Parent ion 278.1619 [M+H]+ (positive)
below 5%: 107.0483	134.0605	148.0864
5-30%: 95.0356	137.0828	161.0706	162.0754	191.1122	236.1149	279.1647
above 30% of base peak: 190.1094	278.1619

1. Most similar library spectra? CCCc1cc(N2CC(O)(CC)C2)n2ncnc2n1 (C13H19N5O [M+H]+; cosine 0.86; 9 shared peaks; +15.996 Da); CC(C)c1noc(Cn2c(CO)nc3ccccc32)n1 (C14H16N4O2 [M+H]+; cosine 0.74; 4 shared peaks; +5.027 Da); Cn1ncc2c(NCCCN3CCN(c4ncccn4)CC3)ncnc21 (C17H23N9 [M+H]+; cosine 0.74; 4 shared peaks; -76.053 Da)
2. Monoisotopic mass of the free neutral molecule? 277.1539
3. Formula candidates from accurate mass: C13H19N5O2 (+2.7 ppm), C8H20ClN9 (+5.8 ppm), C12H23NO6 (+7.5 ppm); 9 CHNOPSFCl formulas within 10 ppm
4. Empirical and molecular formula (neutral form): C13H19N5O2
5. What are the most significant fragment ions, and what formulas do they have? 236.1149 C10H14N5O2+; 190.1094 C9H12N5+
6. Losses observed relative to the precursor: C3H6 (propene) to 236.1149
7. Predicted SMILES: CCCc1cc(N(CCC)CC(=O)O)n2ncnc2n1
8. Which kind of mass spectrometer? Bruker timsTOF Pro 2
9. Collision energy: stepped 20/40/60 eV
10. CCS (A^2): 164.6
